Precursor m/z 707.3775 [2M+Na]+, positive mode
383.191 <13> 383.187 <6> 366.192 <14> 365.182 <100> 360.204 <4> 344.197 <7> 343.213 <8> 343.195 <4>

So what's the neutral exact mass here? 342.1943
What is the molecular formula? C20H26N2O3
Annotated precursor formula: C40H52N4NaO6+
Instrument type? Bruker timsTOF Pro 2
Collision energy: 20 eV
CCS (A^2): 260.6
